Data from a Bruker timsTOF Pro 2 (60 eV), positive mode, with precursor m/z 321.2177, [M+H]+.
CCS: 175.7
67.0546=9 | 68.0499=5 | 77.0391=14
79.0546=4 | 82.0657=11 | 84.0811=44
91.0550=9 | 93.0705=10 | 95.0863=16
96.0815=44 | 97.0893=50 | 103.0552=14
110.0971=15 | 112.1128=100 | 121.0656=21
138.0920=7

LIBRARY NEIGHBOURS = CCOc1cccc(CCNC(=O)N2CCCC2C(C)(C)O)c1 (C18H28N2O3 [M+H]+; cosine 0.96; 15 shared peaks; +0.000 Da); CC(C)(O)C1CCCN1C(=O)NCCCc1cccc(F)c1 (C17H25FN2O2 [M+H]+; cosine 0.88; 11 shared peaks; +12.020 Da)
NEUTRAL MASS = 320.2100
CANDIDATE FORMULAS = C18H28N2O3 (+1.3 ppm), C15H29FN2O4 (-2.2 ppm), C13H29ClN6O (+4.0 ppm), C14H24N8O (+9.7 ppm); 16 CHNOPSFCl formulas within 10 ppm
FORMULA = C18H28N2O3
SMILES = CCOc1ccccc1CCNC(=O)N1CCCC1C(C)(C)O
